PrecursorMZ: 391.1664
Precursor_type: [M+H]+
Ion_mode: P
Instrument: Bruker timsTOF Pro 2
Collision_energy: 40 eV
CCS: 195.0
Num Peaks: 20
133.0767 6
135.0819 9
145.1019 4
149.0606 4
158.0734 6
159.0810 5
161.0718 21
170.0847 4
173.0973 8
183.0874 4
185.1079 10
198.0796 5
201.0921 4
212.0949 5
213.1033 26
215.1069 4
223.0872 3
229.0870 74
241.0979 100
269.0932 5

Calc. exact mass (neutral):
390.1580
Identify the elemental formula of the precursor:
C23H23N2O4+
Which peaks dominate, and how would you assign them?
241.0979 C14H13N2O2+; 229.0870 C14H13O3+; 213.1033 C13H13N2O+; 185.1079 C12H13N2+; 161.0718 C9H9N2O+
m/z 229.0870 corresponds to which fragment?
C14H13O3+
What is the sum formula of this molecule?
C23H22N2O4
What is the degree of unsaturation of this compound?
14
Elucidated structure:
Cc1ccc(OCc2ccc(C(=O)N3CC(=O)N(C)c4ccccc43)o2)c(C)c1
